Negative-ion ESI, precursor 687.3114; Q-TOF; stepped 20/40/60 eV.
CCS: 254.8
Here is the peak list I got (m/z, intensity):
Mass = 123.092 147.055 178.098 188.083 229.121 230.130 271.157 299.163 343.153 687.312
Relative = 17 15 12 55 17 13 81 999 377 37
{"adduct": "[2M-H]-", "formula": "C16H20N6O3", "rdbe": "10", "smiles": "Cn1cc(C2CC2C(=O)N2CCCC(n3cc(C(=O)O)nn3)C2)cn1"}
